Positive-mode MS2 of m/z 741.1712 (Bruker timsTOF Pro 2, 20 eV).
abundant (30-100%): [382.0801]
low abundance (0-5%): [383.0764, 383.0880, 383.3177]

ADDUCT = [2M+Na]+
NEUTRAL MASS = 359.0915
FORMULA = C15H16F3N3O2S
